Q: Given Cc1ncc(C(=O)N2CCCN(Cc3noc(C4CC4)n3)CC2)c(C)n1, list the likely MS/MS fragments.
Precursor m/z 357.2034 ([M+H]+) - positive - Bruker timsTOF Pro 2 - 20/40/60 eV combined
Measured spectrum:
**intense, above 30% of base peak** 204.1141 [C11H14N3O+], 247.1566 [C13H19N4O+], 135.0561 [C7H7N2O+]
**moderate, 5-30%** 357.2039 [C18H25N6O2+], 107.0611 [C6H7N2+], 192.1140 [C10H14N3O+], 299.1512
**faint, below 5%** 80.0503 [C5H6N+]
CCS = 185.9
